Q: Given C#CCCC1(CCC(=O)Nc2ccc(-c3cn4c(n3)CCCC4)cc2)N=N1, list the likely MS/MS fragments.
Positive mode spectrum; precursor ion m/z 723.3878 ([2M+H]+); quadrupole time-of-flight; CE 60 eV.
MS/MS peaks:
strong (>30%): 334.1918 [C21H24N3O+]
medium (5-30%): 213.1268 240.1133 [C14H14N3O+] 254.1291 [C15H16N3O+]
weak (<5%): 212.1195 [C13H14N3+]
